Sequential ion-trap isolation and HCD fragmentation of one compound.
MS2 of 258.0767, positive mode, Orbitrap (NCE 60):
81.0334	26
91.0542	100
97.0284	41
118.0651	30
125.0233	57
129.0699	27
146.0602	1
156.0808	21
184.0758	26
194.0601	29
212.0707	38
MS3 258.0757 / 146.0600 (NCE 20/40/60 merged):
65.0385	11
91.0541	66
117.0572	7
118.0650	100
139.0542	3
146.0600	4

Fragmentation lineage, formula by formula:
C14H12NO4+, minus C5H4O3 gives C9H8NO+
adduct	[M+H]+
formula	C14H11NO4
smiles	O=C(O)c1occc1CN1C(=O)Cc2ccccc21
name	3-[(2-oxo-2,3-dihydro-1H-indol-1-yl)methyl]furan-2-carboxylic acid
